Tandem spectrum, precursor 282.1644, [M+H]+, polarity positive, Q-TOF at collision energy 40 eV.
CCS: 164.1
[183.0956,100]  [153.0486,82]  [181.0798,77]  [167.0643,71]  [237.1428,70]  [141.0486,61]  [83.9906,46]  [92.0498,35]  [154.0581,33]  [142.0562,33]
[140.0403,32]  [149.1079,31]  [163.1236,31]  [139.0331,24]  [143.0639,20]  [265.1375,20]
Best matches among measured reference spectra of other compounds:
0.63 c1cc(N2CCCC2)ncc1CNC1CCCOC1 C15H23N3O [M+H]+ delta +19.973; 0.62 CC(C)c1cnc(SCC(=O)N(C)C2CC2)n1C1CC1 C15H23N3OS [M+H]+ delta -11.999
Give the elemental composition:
C14H23N3OS
Fragmentation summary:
237.1428 C13H21N2S+, 183.0956 C9H15N2S+, 181.0798 C9H13N2S+, 167.0643 C8H11N2S+, 154.0581 C7H10N2S+, 153.0486 C7H9N2S+, 141.0486 C6H9N2S+, 92.0498 C6H6N+
From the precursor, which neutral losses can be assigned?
CH3NO (formamide (or NH3 + CO)) to 237.1428
Key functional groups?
amide, thioether, imidazole
Write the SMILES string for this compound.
CC(C)c1cnc(SC(C(N)=O)C(C)C)n1C1CC1
